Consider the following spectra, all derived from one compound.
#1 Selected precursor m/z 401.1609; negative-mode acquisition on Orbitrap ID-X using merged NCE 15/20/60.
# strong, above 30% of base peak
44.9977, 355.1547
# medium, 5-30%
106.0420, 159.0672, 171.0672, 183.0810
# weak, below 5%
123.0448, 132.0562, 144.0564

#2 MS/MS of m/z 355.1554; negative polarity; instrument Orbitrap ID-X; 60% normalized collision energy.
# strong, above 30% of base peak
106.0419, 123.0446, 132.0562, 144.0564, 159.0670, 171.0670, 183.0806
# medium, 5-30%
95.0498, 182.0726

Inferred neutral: 356.1627 from 401.1609 as [M+HCOO]-; 356.1627 from 355.1554 as [M-H]-
Q: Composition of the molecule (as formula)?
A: C22H20N4O
Q: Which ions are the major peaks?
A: from the [M-H]- precursor, 183.0806 C13H11O-, 171.0670 C9H7N4-, 159.0670 C8H7N4-, 144.0564 C8H6N3-, 95.0498 C6H7O-
Q: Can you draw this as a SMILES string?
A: Nc1ccc2ncnc(NCCc3ccc(Oc4ccccc4)cc3)c2c1
